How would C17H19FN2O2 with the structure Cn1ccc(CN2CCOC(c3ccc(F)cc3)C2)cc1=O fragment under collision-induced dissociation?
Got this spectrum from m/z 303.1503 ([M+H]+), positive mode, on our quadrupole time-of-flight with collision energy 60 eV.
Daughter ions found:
abundant | 110.060
less abundant | 78.034,94.065,103.055,109.045,123.068,135.048,148.056
